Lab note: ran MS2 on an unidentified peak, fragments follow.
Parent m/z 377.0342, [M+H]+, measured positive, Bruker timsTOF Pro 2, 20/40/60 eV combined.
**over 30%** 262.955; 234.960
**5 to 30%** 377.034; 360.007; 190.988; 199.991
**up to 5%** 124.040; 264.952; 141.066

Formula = C15H12ClF3N2O2S
Name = 1-[3-chloro-6-(trifluoromethyl)-1-benzothiophene-2-carbonyl]pyrrolidine-3-carboxamide
Smiles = c1cc(C(F)(F)F)cc2sc(C(=O)N3CCC(C(N)=O)C3)c(Cl)c12
